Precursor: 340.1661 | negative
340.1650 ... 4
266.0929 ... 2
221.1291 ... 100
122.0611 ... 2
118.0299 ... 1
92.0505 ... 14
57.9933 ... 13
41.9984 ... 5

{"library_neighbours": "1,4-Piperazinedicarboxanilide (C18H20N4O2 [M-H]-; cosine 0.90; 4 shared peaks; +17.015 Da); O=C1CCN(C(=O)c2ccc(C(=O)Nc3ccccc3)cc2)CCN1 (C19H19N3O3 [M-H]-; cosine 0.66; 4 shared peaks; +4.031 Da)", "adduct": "[M-H]-", "neutral_mass": "341.1739", "formula": "C19H23N3O3", "diagnostic_ions": "41.9984 = cyanate", "class": "Benzenoids > Benzene and substituted derivatives > N-phenylureas", "smiles": "CCCCN(Cc1ccc(C(=O)NO)cc1)C(=O)Nc1ccccc1", "name": "Nexturastat A", "instrument": "Orbitrap ID-X", "collision_energy": "NCE 30"}
